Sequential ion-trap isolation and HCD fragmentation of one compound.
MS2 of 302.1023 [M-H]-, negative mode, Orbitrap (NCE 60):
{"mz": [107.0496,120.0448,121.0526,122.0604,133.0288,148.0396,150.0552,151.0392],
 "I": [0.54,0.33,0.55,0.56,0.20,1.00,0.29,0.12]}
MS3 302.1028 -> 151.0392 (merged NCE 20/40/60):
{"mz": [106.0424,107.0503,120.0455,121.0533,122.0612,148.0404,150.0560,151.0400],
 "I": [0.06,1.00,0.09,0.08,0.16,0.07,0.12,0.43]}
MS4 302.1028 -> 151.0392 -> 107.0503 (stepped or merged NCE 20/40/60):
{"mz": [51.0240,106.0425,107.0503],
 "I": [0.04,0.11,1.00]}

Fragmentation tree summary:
C16H16NO5- -(C8H9NO2)-> C8H7O3- -(CO2)-> C7H7O-
What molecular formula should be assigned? C16H17NO5
Structure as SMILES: Cc1cc2c(cc1NC(=O)C1CC=CCC1C(=O)O)OCO2
